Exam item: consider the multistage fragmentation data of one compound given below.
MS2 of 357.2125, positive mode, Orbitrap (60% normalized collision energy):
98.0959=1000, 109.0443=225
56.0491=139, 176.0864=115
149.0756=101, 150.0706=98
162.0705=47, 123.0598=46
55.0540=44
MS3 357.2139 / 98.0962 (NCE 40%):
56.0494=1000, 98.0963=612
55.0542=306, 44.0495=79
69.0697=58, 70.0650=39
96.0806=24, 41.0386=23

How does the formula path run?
C22H27F2N2+, minus C16H15F2N gives C6H12N+
1. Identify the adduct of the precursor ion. [M+H]+
2. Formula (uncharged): C22H26F2N2
3. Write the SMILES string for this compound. Fc1ccc(C2CCCN(CCN3CCCC3)c3cc(F)ccc32)cc1
